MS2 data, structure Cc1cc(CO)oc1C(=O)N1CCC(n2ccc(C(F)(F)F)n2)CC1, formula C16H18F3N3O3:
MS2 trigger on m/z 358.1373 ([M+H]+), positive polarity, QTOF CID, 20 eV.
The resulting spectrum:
139.0396	100	C7H7O3+
340.1274	77	C16H17F3N3O2+
358.1378	53	C16H19F3N3O3+
246.0856	49	C10H11F3N3O+
222.1134	17	C12H16NO3+
95.0496	14	C6H7O+
204.1026	8
176.1080	5
338.1319	3	C16H18F2N3O3+
CCS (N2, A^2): 173.0
